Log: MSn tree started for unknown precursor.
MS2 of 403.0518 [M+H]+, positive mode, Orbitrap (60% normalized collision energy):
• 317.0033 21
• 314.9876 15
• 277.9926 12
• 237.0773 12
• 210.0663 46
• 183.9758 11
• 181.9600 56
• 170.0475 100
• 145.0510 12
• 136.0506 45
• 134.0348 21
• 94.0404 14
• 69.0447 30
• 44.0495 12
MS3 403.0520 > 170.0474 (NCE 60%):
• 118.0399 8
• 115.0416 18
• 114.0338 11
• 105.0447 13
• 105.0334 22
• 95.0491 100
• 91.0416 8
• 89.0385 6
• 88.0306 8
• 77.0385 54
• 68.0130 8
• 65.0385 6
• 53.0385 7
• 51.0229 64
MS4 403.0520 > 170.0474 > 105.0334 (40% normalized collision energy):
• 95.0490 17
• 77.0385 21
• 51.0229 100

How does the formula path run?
C16H16BrN6O2+ -(C6H10BrN4O)-> C10H6N2O+
Candidate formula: C16H15BrN6O2. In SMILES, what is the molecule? c1(Nc2cnn(CC(=O)NC)c2)cc(Oc2ccccc2Br)ncn1.
